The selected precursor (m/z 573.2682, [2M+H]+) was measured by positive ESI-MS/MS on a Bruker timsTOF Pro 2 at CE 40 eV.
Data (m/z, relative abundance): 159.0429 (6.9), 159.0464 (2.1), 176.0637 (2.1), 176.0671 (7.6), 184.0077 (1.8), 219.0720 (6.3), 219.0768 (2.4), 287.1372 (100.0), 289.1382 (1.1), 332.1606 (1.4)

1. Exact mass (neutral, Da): 286.1293
2. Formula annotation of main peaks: 219.0720 C12H9F2N2+, 176.0671 C8H9F3N+
3. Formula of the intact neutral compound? C14H17F3N2O
4. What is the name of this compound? 3-cyclopentyl-1-{[4-(trifluoromethyl)phenyl]methyl}urea
5. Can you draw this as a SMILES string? N(Cc1ccc(C(F)(F)F)cc1)C(=O)NC1CCCC1
